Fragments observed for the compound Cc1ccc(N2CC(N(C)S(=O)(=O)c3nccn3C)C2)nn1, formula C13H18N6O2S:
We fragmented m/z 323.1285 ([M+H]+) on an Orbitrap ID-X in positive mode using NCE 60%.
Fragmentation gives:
# Intense (above 30% of base peak)
148.086
# Moderate (5-30%)
80.049,83.060,93.044,95.060,121.076,122.071,134.071
